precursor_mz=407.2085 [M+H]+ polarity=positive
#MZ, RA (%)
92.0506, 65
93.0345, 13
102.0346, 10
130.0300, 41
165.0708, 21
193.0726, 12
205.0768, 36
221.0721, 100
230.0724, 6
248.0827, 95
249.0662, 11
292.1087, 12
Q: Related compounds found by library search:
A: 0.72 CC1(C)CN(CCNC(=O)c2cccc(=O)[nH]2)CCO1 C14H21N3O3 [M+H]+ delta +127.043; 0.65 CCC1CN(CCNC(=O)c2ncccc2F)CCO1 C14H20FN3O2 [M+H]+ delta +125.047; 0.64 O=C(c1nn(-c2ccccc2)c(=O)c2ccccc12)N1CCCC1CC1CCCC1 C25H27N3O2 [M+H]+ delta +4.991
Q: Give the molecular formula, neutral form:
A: C23H26N4O3
Q: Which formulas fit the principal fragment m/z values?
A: 292.1087 C17H14N3O2+, 249.0662 C15H9N2O2+, 248.0827 C15H10N3O+, 221.0721 C14H9N2O+, 205.0768 C14H9N2+, 130.0300 C8H4NO+, 93.0345 C6H5O+, 92.0506 C6H6N+
Q: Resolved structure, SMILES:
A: CC1CN(CCNC(=O)c2nn(-c3ccccc3)c(=O)c3ccccc23)CC(C)O1
Q: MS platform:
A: Bruker timsTOF Pro 2
Q: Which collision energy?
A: 60 eV
Q: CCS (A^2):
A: 207.5
